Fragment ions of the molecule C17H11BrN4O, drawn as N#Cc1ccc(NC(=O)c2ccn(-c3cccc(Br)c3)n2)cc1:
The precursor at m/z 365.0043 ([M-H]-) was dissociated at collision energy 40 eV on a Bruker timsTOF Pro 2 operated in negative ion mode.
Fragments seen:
strong (>30%): 78.918 220.972
medium (5-30%): 141.046 169.961
Ion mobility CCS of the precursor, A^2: 194.7
